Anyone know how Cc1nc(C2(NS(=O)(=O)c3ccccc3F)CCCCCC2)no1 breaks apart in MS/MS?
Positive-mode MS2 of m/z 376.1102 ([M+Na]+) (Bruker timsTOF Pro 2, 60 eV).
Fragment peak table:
**up to 5%** 95.084 / 95.087 [C7H11+] / 123.038 / 179.119 / 149.026 / 105.035 / 111.023 / 84.081 / 74.016 / 68.051 / 75.022 / 167.048
**5 to 30%** 158.993 / 158.989 / 67.055 [C5H7+] / 93.072 / 75.023 [C6H3+] / 123.035 / 121.076 [C7H9N2+]
**over 30%** 95.030 [C6H4F+]
Ion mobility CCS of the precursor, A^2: 183.8
